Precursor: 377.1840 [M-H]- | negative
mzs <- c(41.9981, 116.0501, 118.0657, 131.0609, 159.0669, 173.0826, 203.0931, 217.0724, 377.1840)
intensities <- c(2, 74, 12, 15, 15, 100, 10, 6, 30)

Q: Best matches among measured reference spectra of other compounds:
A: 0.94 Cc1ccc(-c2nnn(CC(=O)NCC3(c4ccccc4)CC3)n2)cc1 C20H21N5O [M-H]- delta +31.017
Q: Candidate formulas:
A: C13H29F3N4O3S (+0.1 ppm), C19H30N4S2 (+0.2 ppm), C19H22N8O (-1.0 ppm), C15H30ClF3N2O3 (+4.2 ppm), C21H31ClN2S (+4.3 ppm); 30 CHNOPSFCl formulas within 5 ppm
Q: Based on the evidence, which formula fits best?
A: C19H22N8O
Q: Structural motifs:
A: amide; benzene ring; piperidine
Q: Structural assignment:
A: Cc1ccc(-c2nnn(CC(=O)NC3CCCN(c4cccnn4)C3)n2)cc1
Q: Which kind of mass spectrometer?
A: Orbitrap ID-X
Q: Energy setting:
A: merged NCE 20/30/60
